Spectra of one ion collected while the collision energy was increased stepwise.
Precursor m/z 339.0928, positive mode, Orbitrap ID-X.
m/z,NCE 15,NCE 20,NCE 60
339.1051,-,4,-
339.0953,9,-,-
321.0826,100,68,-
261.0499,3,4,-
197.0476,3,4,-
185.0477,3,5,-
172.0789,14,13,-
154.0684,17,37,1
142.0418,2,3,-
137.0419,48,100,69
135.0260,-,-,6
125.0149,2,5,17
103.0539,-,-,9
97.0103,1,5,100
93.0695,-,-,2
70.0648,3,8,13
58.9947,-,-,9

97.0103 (C5H5S+) becomes the base peak at high energy, while 321.0826 (C16H18ClN2OS+) holds that role at low energy.
1. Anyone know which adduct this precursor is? [M+H]+
2. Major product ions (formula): 321.0826 C16H18ClN2OS+, 172.0789 C8H14NOS+, 154.0684 C8H12NS+, 137.0419 C8H9S+, 125.0149 C7H6Cl+, 97.0103 C5H5S+, 70.0648 C4H8N+
3. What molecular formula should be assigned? C16H19ClN2O2S
4. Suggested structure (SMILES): CC(O)(CNC(=O)NCc1ccc(Cl)cc1)Cc1ccsc1
